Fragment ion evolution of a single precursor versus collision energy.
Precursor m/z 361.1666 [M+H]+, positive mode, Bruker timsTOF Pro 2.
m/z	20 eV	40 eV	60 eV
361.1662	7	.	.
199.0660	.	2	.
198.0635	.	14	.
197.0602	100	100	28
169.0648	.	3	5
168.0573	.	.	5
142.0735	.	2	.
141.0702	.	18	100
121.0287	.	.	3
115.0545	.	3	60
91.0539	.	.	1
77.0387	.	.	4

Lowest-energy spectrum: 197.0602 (C13H9O2+) on top. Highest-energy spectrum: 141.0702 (C11H9+) on top.
Which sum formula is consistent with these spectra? C21H20N4O2. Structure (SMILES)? O=C(c1ccc(Oc2ccccc2)cc1)N1CCN(c2ncccn2)CC1.
